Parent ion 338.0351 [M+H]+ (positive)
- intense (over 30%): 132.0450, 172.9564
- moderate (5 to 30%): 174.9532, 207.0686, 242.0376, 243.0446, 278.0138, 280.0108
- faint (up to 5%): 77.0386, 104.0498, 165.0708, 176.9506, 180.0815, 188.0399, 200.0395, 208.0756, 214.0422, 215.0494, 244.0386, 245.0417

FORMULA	C16H13Cl2NO3
SMILES	COC(=O)Cc1cccc(NC(=O)c2c(Cl)cccc2Cl)c1
INSTRUMENT	Bruker timsTOF Pro 2
COLLISION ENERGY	40 eV
CCS	171.2
